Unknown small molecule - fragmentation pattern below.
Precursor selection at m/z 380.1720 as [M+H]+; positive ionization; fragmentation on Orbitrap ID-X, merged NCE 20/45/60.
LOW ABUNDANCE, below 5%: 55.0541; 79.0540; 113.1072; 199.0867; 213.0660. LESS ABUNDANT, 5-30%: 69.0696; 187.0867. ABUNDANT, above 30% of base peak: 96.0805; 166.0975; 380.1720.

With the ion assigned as [M+H]+, the free molecule has mass 380.1720 - 1.0073 = 379.1647.
Mass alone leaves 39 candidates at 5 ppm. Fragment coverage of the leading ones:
C20H21N5O3 +0.7 ppm, 100%
C17H22FN5O4 -2.3 ppm, 100%
C15H22ClN9O +3.0 ppm, 100%
C14H22N9O2P +3.5 ppm, 100%
C18H26N3O4P -3.6 ppm, 100%
Tied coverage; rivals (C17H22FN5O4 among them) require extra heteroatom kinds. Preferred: C20H21N5O3, +0.7 ppm, RDBE 13.
Main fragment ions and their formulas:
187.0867 C11H11N2O+, loss of C9H11N3O2
166.0975 C8H12N3O+, loss of C12H10N2O2
69.0696 C5H9+, loss of C15H13N5O3
Cleavage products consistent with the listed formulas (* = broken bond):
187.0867 *Nc1cnccc1Oc1ccccc1
166.0975 *Cn1nc2n(c1=O)CCCCC2
69.0696 *CCCCC*
Structure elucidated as O=C(Cn1nc2n(c1=O)CCCCC2)Nc1cnccc1Oc1ccccc1; its formula is C20H21N5O3.
